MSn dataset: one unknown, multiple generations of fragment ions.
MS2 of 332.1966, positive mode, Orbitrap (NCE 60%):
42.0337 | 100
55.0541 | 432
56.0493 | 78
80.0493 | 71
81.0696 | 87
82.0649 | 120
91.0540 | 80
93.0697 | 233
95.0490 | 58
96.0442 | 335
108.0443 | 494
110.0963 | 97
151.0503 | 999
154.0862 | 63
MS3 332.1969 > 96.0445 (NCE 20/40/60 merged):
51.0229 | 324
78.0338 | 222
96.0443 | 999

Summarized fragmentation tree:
C18H26N3O3+ -(C13H20N2O2)-> C5H6NO+
1. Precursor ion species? [M+H]+
2. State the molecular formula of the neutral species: C18H25N3O3
3. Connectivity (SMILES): O=C(NCc1ccc(OCC2CC2)nc1)N1CCC2(CCO2)CC1
